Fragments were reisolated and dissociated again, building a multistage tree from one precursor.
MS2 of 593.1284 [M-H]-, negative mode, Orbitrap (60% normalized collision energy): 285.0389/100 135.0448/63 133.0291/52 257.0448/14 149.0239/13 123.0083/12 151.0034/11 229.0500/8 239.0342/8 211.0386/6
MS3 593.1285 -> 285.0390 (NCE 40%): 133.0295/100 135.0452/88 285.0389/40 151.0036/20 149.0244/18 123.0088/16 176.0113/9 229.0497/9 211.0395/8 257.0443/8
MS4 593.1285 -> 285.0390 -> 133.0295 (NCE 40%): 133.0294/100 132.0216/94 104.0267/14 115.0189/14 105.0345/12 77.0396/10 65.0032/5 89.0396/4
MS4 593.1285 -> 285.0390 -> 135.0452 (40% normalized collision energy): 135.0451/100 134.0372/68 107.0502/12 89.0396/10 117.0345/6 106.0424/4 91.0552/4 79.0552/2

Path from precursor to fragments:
C30H25O13- -(C15H16O7)-> C15H9O6- -(C7H4O4)-> C8H5O2-
C30H25O13- -(C15H16O7)-> C15H9O6- -(C7H2O4)-> C8H7O2-
formula: C30H26O13
smiles: O=C(C=Cc1ccc(O)cc1)OCC1OC(Oc2ccc3c(=O)cc(-c4ccc(O)c(O)c4)oc3c2O)C(O)C(O)C1O
